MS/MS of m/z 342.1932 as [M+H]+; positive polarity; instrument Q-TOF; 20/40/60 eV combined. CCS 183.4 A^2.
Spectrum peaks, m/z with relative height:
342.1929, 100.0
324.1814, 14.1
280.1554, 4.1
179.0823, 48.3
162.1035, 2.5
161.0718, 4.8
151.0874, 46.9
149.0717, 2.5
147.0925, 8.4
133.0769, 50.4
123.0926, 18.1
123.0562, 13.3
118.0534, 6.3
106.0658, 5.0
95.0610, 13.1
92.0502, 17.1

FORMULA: C18H23N5O2
SMILES: Cn1cc(C(=O)Nc2ccc(N3CCCC3)cn2)c(C2CCOC2)n1
